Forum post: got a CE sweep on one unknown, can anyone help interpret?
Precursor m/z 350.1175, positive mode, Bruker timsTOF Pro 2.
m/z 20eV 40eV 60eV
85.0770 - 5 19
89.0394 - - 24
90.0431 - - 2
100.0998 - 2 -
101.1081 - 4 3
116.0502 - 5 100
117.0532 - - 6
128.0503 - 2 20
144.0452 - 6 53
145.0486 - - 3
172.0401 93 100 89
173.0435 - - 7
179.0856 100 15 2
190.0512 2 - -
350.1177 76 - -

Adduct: [M+H]+
Fragments: 172.0401 C10H6NO2+, 144.0452 C9H6NO+, 128.0503 C9H6N+, 116.0502 C8H6N+
Formula: C16H19N3O4S
Smiles: CC1CN(C(=O)c2c[nH]c3ccccc3c2=O)CCN1S(C)(=O)=O
Name: 3-[(3S)-4-methanesulfonyl-3-methylpiperazine-1-carbonyl]-1,4-dihydroquinolin-4-one
